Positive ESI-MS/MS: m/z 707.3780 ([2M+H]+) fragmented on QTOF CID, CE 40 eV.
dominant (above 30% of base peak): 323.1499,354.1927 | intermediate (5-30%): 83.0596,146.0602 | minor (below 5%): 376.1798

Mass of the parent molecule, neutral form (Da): 353.1852
Write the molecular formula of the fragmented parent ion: C38H47N10O4+
Annotate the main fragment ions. 354.1927 C19H24N5O2+; 323.1499 C18H19N4O2+; 146.0602 C9H8NO+; 83.0596 C4H7N2+
Formula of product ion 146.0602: C9H8NO+
Formula: C19H23N5O2
What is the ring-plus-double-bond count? 11
Which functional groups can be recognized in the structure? lactam; methoxy; secondary amine; nitrile; benzene ring; imidazole
Please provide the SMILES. COc1ccc(CNC2CCC(=O)N(C)C2c2nccn2C)cc1C#N
Identify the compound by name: 2-methoxy-5-({[(2R,3R)-1-methyl-2-(1-methyl-1H-imidazol-2-yl)-6-oxopiperidin-3-yl]amino}methyl)benzonitrile
